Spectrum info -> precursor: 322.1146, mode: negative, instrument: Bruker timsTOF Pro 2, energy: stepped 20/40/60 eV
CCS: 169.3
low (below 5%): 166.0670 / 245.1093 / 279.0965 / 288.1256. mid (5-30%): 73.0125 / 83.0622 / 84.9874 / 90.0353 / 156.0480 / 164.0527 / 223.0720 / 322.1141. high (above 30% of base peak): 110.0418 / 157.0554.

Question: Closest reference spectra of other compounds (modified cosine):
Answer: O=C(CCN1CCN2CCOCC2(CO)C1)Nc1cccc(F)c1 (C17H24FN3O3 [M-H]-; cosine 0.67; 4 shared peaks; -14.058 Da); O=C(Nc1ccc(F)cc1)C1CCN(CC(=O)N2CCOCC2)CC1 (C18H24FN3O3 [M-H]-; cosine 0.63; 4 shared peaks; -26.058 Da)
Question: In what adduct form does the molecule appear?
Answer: [M-H]-
Question: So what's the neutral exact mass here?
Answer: 323.1216
Question: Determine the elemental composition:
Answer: C14H18FN5OS
Question: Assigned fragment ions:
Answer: 157.0554 C5H9N4S-, 110.0418 C6H5FN-, 73.0125 C3H5S-
Question: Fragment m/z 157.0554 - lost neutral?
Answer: C9H8FNO
Question: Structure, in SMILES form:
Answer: CCCn1nnnc1CSC(C)C(=O)Nc1cccc(F)c1
